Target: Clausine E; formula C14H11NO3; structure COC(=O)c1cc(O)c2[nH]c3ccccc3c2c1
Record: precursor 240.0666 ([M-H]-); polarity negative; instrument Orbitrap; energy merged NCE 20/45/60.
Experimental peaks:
**HIGH, above 30% of base peak** 181.053,240.067
**MID, 5-30%** 153.058,157.053,184.040
**LOW, below 5%** 129.058,197.048,212.035
